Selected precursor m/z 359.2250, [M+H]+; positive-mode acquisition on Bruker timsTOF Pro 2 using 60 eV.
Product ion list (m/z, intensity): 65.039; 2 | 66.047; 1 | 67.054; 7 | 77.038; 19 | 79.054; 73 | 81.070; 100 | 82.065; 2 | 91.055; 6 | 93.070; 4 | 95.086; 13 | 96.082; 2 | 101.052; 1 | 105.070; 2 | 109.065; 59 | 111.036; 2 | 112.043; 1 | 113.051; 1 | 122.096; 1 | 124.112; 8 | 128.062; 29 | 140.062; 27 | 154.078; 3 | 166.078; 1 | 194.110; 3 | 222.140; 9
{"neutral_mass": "358.2169", "precursor_ion": "C20H28FN4O+", "fragments": "109.065 C7H9O+; 81.070 C6H9+; 79.054 C6H7+", "formula": "C20H27FN4O", "rdbe": "9", "smiles": "Cc1ncnc(N2CCCC23CCN(C(=O)C2C4CCCC42)CC3)c1F"}
